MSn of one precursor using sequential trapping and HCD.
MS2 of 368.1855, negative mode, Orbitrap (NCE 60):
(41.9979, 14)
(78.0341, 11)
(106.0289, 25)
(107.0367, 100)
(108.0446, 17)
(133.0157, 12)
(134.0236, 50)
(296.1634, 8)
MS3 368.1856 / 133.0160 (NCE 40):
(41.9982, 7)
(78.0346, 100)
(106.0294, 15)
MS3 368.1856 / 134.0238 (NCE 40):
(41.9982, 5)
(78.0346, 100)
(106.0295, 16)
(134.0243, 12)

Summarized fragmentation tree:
C22H26NO4-, minus C15H23O2 gives C7H3NO2-
C22H26NO4-, minus C15H22O2 gives C7H4NO2-
Question: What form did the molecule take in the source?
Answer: [M-H]-
Question: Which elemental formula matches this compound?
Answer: C22H27NO4
Question: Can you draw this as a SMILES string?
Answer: CCOC(=O)c1cc(NC(=O)C(C)c2ccc(CC(C)C)cc2)ccc1O
Question: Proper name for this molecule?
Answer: ethyl 2-hydroxy-5-{[2-(4-isobutylphenyl)propanoyl]amino}benzoate
